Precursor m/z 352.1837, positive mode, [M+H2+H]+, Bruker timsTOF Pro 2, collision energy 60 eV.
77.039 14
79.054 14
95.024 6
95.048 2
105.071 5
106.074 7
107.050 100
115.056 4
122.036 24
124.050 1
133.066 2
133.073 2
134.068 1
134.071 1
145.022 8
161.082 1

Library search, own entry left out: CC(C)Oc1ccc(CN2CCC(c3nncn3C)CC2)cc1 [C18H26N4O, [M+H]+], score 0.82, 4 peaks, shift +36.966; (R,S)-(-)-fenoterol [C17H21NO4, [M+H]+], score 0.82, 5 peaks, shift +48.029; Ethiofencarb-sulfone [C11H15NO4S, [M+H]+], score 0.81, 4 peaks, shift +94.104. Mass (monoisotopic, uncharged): 349.1602. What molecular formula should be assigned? C18H21F2N3O2. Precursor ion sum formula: C18H24F2N3O2+. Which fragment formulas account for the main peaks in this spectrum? 107.050 C7H7O+, 79.054 C6H7+, 77.039 C6H5+. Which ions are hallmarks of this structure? 77.039 = phenyl. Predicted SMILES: CC(C)Cn1ncc(C(=O)NC2CCOc3ccccc32)c1C(F)F.
